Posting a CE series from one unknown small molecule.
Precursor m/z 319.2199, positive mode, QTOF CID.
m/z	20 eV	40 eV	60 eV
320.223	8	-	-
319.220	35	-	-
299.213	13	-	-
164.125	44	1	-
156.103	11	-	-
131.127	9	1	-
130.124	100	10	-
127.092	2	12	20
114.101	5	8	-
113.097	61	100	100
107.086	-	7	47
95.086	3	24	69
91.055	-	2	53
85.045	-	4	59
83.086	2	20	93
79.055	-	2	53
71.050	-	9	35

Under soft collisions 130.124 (C7H16NO+) leads; under hard collisions 113.097 (C7H13O+) leads.
{"adduct": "[M+H]+", "formula": "C16H28F2N2O2", "smiles": "CC1COCCC1CNC(=O)NC(C)C1CCC(F)(F)CC1"}
